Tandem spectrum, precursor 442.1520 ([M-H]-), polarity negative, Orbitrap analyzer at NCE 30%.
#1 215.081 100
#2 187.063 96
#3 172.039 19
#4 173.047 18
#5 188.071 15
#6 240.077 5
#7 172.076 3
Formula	C24H21N5O4
Fragments	240.077 C13H10N3O2-
Smiles	COc1ccccc1-c1ccc(=O)n(CC(=O)Nc2ccccc2-c2ccc(=O)n(C)n2)n1
